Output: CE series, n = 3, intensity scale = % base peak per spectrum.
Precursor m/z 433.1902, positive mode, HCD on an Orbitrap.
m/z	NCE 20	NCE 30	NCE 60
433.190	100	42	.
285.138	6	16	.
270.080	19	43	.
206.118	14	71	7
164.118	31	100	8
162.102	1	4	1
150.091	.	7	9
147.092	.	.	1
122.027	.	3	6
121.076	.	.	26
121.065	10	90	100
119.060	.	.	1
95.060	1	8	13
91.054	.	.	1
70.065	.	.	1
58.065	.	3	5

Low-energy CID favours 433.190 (C21H29N4O4S+), whereas high-energy CID favours 121.065 (C8H9O+).
ADDUCT	[M+H]+
FRAGMENTS	285.138 C12H21N4O2S+, 270.080 C12H16NO4S+, 206.118 C12H16NO2+, 164.118 C9H14N3+, 121.076 C7H9N2+, 121.065 C8H9O+, 95.060 C5H7N2+
FORMULA	C21H28N4O4S
SMILES	O=S(=O)(CCCNC(=O)Cc1ccc(OC)cc1)N1CCN(c2ccccn2)CC1
